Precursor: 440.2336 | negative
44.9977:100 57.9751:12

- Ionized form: [M+HCOO]-
- Formulas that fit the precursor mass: C19H33N5O2S (-0.3 ppm), C19H39ClNO3P (-0.5 ppm), C19H30F5N3 (-1.5 ppm), C24H30FN3O (-4.8 ppm); 19 CHNOPSFCl formulas within 5 ppm
- Formula: C19H33N5O2S
- Please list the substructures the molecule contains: tertiary amine; urea; morpholine
- Any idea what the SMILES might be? CC(C)(C)c1nnc(CNC(=O)NCC2(N3CCOCC3)CCCCC2)s1
- MS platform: Orbitrap ID-X
- Collision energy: 60% (normalized)
